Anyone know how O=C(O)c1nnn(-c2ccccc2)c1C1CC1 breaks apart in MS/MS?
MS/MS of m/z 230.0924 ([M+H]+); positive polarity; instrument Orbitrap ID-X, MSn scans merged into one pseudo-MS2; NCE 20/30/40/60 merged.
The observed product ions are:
# INTENSE [> 30 %]
144.081; 129.070; 156.081; 95.049; 128.062; 230.092 [C12H12N3O2+]
# MODERATE [5–30 %]
77.038 [C6H5+]; 51.023; 105.045; 154.065; 102.046; 155.073
